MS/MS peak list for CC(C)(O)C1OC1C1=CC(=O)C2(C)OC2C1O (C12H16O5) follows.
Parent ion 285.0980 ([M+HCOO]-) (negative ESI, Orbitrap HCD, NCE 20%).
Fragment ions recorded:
44.998 999
163.040 65 C9H7O3-
181.050 42 C9H9O4-
